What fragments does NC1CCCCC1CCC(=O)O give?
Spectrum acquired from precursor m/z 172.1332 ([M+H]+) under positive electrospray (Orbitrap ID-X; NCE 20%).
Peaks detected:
mz,intensity,formula
137.096,999,C9H13O+
119.086,696,C9H11+
172.134,597,C9H18NO2+
155.107,392,C9H15O2+
95.086,152,C7H11+
109.101,117,C8H13+
93.070,62,C7H9+
91.054,53,C7H7+
